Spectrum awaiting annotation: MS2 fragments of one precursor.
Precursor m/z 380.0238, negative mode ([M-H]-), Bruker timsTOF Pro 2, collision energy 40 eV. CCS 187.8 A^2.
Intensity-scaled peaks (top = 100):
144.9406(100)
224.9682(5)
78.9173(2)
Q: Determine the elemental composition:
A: C15H16BrN3O4
Q: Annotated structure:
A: O=C(O)C1CCCN(C(=O)c2ccc(Cn3cc(Br)cn3)o2)C1
